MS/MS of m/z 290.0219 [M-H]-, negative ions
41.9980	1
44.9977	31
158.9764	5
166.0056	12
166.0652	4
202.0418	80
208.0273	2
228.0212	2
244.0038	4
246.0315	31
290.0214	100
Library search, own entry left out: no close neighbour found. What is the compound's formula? C14H10ClNO4. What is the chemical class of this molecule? Benzoic acids and derivatives. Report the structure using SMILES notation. OC(=O)c1ccccc1Nc1cc(Cl)ccc1C(=O)O. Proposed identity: Lobenzarit. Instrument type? Orbitrap ID-X. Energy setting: NCE 20%.
